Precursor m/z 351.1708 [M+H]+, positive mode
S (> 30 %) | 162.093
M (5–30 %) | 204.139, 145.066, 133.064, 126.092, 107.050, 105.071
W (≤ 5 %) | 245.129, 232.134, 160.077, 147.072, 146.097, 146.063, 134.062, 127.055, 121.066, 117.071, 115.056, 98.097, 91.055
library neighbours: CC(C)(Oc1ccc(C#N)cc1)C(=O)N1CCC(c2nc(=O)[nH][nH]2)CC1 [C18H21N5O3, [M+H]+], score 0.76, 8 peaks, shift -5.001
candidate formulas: C21H22N2O3 (+1.4 ppm), C19H27O4P (-3.3 ppm), C21H22F4 (-6.4 ppm); 56 CHNOPSFCl formulas within 10 ppm
formula: C21H22N2O3
fragments: 204.139 C13H18NO+, 162.093 C10H12NO+, 145.066 C10H9O+, 133.064 C9H9O+, 126.092 C7H12NO+
groups: amide, nitrile, benzene ring
smiles: CC1COc2ccccc2CN1C(=O)C(C)(C)Oc1ccc(C#N)cc1
name: 4-{[2-methyl-1-(3-methyl-2,3,4,5-tetrahydro-1,4-benzoxazepin-4-yl)-1-oxopropan-2-yl]oxy}benzonitrile
instrument: Bruker timsTOF Pro 2
collision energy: 20/40/60 eV combined
ccs: 185.5
